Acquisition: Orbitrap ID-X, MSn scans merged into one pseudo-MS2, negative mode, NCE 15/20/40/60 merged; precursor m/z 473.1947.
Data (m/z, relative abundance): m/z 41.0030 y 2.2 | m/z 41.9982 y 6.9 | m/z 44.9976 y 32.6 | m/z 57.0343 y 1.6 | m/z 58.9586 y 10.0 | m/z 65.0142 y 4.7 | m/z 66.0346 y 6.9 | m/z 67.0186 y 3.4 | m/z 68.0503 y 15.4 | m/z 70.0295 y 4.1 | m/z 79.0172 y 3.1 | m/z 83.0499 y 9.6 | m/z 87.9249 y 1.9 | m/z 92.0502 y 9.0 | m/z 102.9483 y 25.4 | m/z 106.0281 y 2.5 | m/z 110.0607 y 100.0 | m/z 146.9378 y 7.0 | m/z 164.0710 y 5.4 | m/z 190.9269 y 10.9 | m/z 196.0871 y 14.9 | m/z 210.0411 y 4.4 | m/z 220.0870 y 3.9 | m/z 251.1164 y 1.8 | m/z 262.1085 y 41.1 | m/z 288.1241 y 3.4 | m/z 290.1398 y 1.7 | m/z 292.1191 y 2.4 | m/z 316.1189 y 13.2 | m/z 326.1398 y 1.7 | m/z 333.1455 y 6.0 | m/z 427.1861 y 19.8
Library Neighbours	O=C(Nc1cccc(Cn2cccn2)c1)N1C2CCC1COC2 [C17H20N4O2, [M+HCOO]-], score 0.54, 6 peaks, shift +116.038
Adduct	[M+HCOO]-
Neutral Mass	428.1961
Candidate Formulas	C24H24N6O2 (+1.0 ppm), C21H25FN6O3 (-1.7 ppm), C21H30F6S (-1.7 ppm), C22H34FO3PS (+3.4 ppm); 65 CHNOPSFCl formulas within 5 ppm
Formula	C24H24N6O2
Fragments	333.1455 C18H17N6O-; 316.1189 C18H14N5O-; 110.0607 C6H8NO-; 92.0502 C6H6N-; 83.0499 C5H7O-; 68.0503 C4H6N-; 66.0346 C4H4N-; 41.9982 CNO-
Diagnostic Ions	41.9982 = cyanate
Smiles	Cc1ccc(CNC(=O)CCc2nnc3c4cc(-c5ccc(C)c(C)c5)nn4ccn23)o1
